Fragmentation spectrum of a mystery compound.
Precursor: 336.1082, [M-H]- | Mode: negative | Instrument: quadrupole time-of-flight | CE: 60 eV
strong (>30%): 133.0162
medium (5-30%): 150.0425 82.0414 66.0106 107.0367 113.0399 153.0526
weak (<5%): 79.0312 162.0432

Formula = C15H14F3N5O
Smiles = CC(CNc1nc(=O)c2cn[nH]c2[nH]1)c1ccc(C(F)(F)F)cc1
